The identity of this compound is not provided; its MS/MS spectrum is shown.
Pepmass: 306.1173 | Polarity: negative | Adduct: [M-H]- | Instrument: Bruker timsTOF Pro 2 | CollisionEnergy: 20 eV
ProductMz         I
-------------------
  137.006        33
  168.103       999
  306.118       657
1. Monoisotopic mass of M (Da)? 307.1242
2. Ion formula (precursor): C16H20NO3S-
3. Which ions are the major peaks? 168.103 C9H14NO2-; 137.006 C7H5OS-
4. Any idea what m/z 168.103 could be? C9H14NO2-
5. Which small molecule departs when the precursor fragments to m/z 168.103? C7H6OS
6. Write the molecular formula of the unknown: C16H21NO3S
7. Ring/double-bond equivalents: 7
8. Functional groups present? carboxylic acid; amide; pyrrolidine; thiophene
9. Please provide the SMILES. O=C(O)C1CC2CCCCC2N1C(=O)CCc1ccsc1
